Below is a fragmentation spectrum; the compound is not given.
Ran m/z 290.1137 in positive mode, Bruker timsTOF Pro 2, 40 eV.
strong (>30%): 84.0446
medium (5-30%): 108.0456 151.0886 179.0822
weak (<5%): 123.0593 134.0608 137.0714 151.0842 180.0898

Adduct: [M+H]+
Formula: C14H15N3O4
Smiles: O=C1CCC(C(=O)Nc2ccc3c(c2)NC(=O)C(C)O3)N1
